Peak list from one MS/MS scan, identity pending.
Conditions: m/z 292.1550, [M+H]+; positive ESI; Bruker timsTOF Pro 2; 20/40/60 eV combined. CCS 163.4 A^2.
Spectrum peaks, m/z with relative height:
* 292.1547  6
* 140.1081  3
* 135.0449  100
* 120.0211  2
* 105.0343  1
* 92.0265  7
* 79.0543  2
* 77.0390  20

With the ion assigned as [M+H]+, the free molecule has mass 292.1550 - 1.0073 = 291.1477.
17 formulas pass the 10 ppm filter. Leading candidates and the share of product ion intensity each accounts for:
C16H21NO4 +2.3 ppm, 100%
C17H17N5 -2.3 ppm, 25%
C10H22N5O3P +5.8 ppm, 25%
C14H18FN5O -6.2 ppm, 100%
C7H20F3N7S +8.3 ppm, 77%
Parsimony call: C16H21NO4 (+2.3 ppm, RDBE 7) beats C14H18FN5O, which covers the fragments equally but needs more heteroatom kinds.
Formulas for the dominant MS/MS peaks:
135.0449 C8H7O2+, loss of C8H15NO2; methylenedioxybenzyl or methoxybenzoyl
92.0265 C6H4O+, loss of C10H18NO3
77.0390 C6H5+, loss of C10H17NO4; phenyl
Annotation: COc1ccccc1C(=O)N1CCCCC1CCC(=O)O, C16H21NO4
Note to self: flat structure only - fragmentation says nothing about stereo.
